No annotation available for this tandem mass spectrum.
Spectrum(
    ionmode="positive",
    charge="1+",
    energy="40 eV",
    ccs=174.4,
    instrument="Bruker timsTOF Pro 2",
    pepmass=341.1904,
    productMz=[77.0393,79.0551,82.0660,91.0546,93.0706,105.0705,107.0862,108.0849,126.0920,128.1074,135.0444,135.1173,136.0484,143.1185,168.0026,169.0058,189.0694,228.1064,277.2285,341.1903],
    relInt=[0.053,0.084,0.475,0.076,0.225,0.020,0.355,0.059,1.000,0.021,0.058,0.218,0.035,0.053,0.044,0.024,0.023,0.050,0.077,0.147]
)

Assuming [M+H]+, what neutral mass results? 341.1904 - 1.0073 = 340.1831 Da.
Filtering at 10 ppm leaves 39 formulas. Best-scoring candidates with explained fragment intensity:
C17H28N2O3S +3.1 ppm, 78%
C11H29N6O2PS +6.1 ppm, 74%
C14H24N6O4 -8.2 ppm, 73%
C17H25FN2O4 +9.7 ppm, 72%
On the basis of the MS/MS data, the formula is C17H28N2O3S (+3.1 ppm; 5 rings and double bonds).
Explained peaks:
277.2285 C17H29N2O+, loss of sulfur dioxide (O2S)
135.1173 C10H15+, loss of C7H14N2O3S
126.0920 C7H12NO+, loss of C10H17NO2S
107.0862 C8H11+, loss of C9H18N2O3S
93.0706 C7H9+, loss of C10H20N2O3S
91.0546 C7H7+, loss of C10H22N2O3S
82.0660 C5H8N+, loss of C12H21NO3S
79.0551 C6H7+, loss of C11H22N2O3S
77.0393 C6H5+, loss of C11H24N2O3S
Assigned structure CC1(C)C2CCC13CS(=O)(=O)N(CC1CCNC(=O)CC1)C3C2; molecular formula C17H28N2O3S.
Be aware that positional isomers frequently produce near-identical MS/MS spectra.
